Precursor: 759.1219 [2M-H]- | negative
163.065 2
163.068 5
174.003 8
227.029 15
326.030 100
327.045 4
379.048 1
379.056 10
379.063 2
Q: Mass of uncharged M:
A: 380.0642
Q: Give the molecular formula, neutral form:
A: C17H14F2N2O4S
Q: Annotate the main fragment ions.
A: 326.030 C14H10F2NO4S-, 227.029 C9H8FN2O2S-, 174.003 C6H5FNO2S-, 163.068 C9H8FN2-
Q: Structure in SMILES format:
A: c1cc(F)ccc1N(CCC#N)S(=O)(=O)c1cc(C(=O)O)cc(F)c1C
Q: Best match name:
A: 3-[(2-cyanoethyl)(4-fluorophenyl)sulfamoyl]-5-fluoro-4-methylbenzoic acid
Q: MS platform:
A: Bruker timsTOF Pro 2
Q: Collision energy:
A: 40 eV
Q: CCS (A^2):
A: 256.4
